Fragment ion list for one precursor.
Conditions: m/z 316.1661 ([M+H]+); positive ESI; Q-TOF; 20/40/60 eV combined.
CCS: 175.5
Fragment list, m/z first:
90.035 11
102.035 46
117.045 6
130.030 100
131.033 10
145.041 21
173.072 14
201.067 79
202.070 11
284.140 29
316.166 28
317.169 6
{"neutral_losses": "CH4O (methanol) to 284.140", "formula": "C17H21N3O3", "name": "2-ethyl-4-(4-methoxypiperidine-1-carbonyl)-1,2-dihydrophthalazin-1-one", "smiles": "CCn1nc(C(=O)N2CCC(OC)CC2)c2ccccc2c1=O"}
